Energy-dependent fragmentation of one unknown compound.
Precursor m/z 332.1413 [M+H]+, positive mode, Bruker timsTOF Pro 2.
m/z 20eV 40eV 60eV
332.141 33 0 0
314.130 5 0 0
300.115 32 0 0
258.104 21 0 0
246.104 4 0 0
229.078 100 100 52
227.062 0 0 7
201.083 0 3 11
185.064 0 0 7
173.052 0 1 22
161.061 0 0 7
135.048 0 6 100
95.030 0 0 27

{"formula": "C17H18FN3O3", "smiles": "COC(=O)CCNC(=O)c1nn(-c2ccc(F)cc2)c2c1CCC2", "name": "methyl 3-{[1-(4-fluorophenyl)-1H,4H,5H,6H-cyclopenta[c]pyrazol-3-yl]formamido}propanoate"}
